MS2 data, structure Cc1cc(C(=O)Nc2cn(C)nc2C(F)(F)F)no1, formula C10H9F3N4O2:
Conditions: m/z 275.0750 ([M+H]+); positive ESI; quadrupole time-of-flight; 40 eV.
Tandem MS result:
short	134.035 / 150.029
medium	110.024 / 192.038 / 235.063
tall	172.032
